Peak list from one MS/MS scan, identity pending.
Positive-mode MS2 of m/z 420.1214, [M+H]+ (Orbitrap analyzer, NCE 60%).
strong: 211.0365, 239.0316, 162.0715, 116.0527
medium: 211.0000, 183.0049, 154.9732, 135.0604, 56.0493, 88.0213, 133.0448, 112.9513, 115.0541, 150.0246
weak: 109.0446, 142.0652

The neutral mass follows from [M+H]+ as 420.1214 - 1.0073 = 419.1141 Da.
formula_candidates=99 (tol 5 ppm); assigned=C20H22FN3O2S2; error=+0.9 ppm; rdbe=11
Identify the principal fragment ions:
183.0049 C7H7N2S2+, loss of C13H16FNO2
162.0715 C10H9FN+, loss of C10H14N2O2S2
154.9732 C5H3N2S2+, loss of C15H20FNO2
142.0652 C10H8N+, loss of C10H15FN2O2S2
135.0604 C9H8F+, loss of C11H15N3O2S2
133.0448 C9H6F+, loss of C11H17N3O2S2
115.0541 C9H7+, loss of C11H16FN3O2S2
109.0446 C7H6F+, loss of C13H17N3O2S2; fluorobenzyl
56.0493 C3H6N+, loss of C17H17FN2O2S2
Substructure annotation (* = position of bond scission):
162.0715 *N1CCC(*)(c2ccc(F)cc2)C1
Taken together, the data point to CCN(CC)c1nc2sc(C(=O)N3CCC(O)(c4ccc(F)cc4)C3)cc2s1 (C20H22FN3O2S2).
